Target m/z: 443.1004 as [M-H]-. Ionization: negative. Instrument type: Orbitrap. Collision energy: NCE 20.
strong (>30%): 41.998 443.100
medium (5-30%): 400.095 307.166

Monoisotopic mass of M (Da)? 444.1079
Which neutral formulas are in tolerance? C18H19F3N4O4S (-0.5 ppm), C23H16N4O6 (+1.6 ppm), C15H17F5N4O6 (+1.9 ppm), C11H22ClF4N6O4P (+2.7 ppm); 167 CHNOPSFCl formulas within 5 ppm
Formula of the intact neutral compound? C18H19F3N4O4S
Which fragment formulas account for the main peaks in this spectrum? 400.095 C17H17F3N3O3S-; 41.998 CNO-
Which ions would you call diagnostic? 41.998 = cyanate
Enter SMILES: CN(C)S(=O)(=O)c1c[nH]c(C(=O)N2CCNC(=O)C2c2ccc(C(F)(F)F)cc2)c1
